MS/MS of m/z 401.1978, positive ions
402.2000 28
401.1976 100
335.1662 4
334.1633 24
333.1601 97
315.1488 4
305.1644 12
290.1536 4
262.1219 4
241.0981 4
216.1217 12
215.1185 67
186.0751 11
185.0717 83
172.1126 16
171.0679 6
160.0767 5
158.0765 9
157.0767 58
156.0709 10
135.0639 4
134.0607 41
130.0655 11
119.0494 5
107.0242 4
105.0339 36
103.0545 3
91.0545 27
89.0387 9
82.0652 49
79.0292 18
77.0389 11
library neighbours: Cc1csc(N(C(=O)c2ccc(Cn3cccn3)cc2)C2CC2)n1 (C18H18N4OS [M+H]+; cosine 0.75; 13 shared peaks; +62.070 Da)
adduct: [M+H]+
formula: C24H24N4O2
fragments: 333.1601 C21H21N2O2+; 215.1185 C13H15N2O+; 185.0717 C11H9N2O+; 157.0767 C10H9N2+; 82.0652 C5H8N+
smiles: Cc1cccc2nc(C3CCN(C(=O)c4ccc(Cn5cccn5)cc4)CC3)oc12
instrument: Bruker timsTOF Pro 2
collision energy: stepped 20/40/60 eV
ccs: 204.2
